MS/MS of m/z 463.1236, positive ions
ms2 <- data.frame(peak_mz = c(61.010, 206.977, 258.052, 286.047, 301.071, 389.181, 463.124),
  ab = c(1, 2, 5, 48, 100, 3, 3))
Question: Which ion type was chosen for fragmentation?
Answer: [M+H]+
Question: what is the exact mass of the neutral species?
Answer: 462.1162
Question: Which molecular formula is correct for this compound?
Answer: C22H22O11
Question: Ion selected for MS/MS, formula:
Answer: C22H23O11+
Question: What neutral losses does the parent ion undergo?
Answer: C6H10O5 (an anhydrohexose) to 301.071
Question: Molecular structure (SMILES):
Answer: COc1ccc(-c2cc(=O)c3c(O)cc(OC4OC(CO)C(O)C(O)C4O)cc3o2)cc1O
Question: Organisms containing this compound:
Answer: Ferulopsis hystrix, Galium verum, Galium mollugo, Galium album
Question: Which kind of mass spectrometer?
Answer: Orbitrap ID-X
Question: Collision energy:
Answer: stepped or merged NCE 20/30/60
